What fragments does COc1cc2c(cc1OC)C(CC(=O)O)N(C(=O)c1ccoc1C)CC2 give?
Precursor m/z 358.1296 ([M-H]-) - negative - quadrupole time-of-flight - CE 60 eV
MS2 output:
**30-100%** 147.046 [C9H7O2-]
**5-30%** 119.050 [C8H7O-],146.037 [C9H6O2-]
**0-5%** 162.069 [C10H10O2-]
